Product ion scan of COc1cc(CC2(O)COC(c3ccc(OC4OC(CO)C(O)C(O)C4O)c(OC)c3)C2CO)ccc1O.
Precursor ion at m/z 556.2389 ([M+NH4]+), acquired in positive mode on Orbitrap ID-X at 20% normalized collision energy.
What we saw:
**major** 341.138 [C20H21O5+]
**moderate** 137.060 [C8H9O2+]	163.075 [C10H11O2+]	175.075 [C11H11O2+]	187.075 [C12H11O2+]	217.086 [C13H13O3+]	311.128 [C19H19O4+]	323.128 [C20H19O4+]
